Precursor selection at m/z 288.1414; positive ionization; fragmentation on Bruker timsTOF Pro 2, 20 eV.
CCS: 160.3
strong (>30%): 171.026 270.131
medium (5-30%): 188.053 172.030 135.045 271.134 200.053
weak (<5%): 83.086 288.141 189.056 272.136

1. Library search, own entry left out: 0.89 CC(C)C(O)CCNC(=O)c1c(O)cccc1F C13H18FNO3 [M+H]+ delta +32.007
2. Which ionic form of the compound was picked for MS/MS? [M+H]+
3. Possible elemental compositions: C11H20F3NO4 (-1.1 ppm), C14H19F2NO3 (+2.9 ppm), C12H16F3N5 (-5.8 ppm), C8H20F2N5O2P (+6.5 ppm), C17H18FNO2 (+6.8 ppm); 23 CHNOPSFCl formulas within 10 ppm
4. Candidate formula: C14H19F2NO3
5. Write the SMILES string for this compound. C(O)(CCNC(=O)c1c(F)ccc(F)c1OC)C(C)C
